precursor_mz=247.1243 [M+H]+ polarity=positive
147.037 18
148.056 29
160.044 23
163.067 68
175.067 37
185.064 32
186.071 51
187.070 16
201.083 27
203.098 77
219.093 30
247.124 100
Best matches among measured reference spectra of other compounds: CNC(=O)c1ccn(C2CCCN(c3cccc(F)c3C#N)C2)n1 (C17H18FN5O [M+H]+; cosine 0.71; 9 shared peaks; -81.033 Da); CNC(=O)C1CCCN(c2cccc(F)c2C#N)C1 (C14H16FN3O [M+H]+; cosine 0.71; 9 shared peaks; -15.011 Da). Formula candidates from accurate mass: C6H17ClF2N6 (-0.4 ppm), C14H15FN2O (+0.7 ppm), C9H15F5N2 (+6.0 ppm); 12 CHNOPSFCl formulas within 10 ppm. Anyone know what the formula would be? C14H15FN2O. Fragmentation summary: 203.098 C12H12FN2+; 186.071 C12H9FN+; 185.064 C12H8FN+; 175.067 C10H8FN2+; 163.067 C9H8FN2+. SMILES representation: N#Cc1c(F)cccc1N1CCOC2(CCC2)C1. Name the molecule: 2-fluoro-6-{5-oxa-8-azaspiro[3.5]nonan-8-yl}benzonitrile. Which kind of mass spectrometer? Bruker timsTOF Pro 2. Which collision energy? 20/40/60 eV combined. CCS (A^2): 150.9.
